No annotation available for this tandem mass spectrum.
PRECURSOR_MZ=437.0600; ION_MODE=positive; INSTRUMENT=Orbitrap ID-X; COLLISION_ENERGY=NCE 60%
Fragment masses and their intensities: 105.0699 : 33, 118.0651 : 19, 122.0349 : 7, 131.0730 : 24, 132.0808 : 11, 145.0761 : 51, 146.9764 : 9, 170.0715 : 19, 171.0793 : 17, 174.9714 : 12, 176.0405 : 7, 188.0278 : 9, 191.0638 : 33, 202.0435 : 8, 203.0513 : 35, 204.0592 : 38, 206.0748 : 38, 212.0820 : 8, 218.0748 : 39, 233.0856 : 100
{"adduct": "[M+H]+", "formula": "C19H18Cl2N4O2S", "smiles": "CSc1nnc(CNC(=O)COc2ccc(Cl)cc2Cl)n1-c1cccc(C)c1"}
